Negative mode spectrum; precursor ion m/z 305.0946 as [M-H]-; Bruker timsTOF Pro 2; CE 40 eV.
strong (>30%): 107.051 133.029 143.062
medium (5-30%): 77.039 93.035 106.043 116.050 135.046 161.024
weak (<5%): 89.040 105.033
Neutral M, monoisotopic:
306.1004
Q: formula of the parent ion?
C18H13N2O3-
Q: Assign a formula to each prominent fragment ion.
161.024 C9H5O3-; 143.062 C9H7N2-; 135.046 C8H7O2-; 133.029 C8H5O2-; 116.050 C8H6N-; 107.051 C7H7O-; 106.043 C7H6O-; 93.035 C6H5O-
Fragment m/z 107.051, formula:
C7H7O-
Which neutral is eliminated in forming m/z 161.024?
C9H8N2
Molecular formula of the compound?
C18H14N2O3
How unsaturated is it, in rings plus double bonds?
13
Functional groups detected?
amide; benzene ring; pyridine
Resolved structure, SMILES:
O=C(Cc1ccc2c(c1)OCO2)Nc1cnc2ccccc2c1
